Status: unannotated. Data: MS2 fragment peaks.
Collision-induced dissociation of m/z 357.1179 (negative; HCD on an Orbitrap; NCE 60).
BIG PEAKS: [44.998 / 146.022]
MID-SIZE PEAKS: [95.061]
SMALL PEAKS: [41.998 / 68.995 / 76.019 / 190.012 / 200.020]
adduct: [M+HCOO]-
formula: C14H15F3N4O
smiles: Cc1c(C(=O)NC(C)c2ccc(C(F)(F)F)nc2)cnn1C
